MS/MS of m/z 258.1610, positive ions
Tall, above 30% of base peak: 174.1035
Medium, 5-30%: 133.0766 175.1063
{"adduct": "[M+H]+", "formula": "C15H19N3O", "fragments": "174.1035 C10H12N3+", "smiles": "CCCCC(=O)Nc1ccccc1-n1ccc(C)n1", "instrument": "Bruker timsTOF Pro 2", "collision_energy": "20 eV", "ccs": "159.3"}
